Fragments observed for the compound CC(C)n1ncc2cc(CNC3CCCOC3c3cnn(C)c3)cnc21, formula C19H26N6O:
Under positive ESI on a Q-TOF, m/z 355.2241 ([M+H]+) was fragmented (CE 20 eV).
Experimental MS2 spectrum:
-----
355.224 [0.23]
338.198 [0.04]
256.155 [0.02]
180.114 [0.09]
176.119 [0.16]
174.103 [1.00]
132.056 [0.03]
-----
